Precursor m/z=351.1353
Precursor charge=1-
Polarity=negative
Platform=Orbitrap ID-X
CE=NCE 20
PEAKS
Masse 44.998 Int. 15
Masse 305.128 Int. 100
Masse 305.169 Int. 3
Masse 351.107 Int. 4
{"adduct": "[M+HCOO]-", "candidate_formulas": "C19H18N2O2 (+0.9 ppm), C11H19F5N2O2 (+1.4 ppm), C9H16F2N8O2 (+2.2 ppm), C8H21ClF2N6O2 (-3.8 ppm); 17 CHNOPSFCl formulas within 5 ppm", "formula": "C19H18N2O2", "smiles": "OCC(O)C(c1c[nH]c2ccccc12)c1c[nH]c2ccccc12", "name": "Fusarindole B"}
